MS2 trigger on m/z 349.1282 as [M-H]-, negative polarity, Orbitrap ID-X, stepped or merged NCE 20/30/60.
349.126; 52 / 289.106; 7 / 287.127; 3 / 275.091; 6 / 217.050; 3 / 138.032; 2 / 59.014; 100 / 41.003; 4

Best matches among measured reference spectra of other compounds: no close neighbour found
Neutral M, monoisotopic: 350.1366
Which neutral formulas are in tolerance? C12H15FN10O2 (-2.5 ppm), C18H22O7 (-3.1 ppm), C13H26Cl2F2N2O2 (+4.4 ppm); 39 CHNOPSFCl formulas within 5 ppm
Molecular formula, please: C18H22O7
Give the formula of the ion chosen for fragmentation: C18H21O7-
Give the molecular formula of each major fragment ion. 289.106 C16H17O5-; 287.127 C17H19O4-; 275.091 C15H15O5-; 217.050 C12H9O4-; 59.014 C2H3O2-; 41.003 C2HO-
Putative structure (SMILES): COc1cc(OC)c2c(=O)cc(CC(O)CCCCC(=O)O)oc2c1
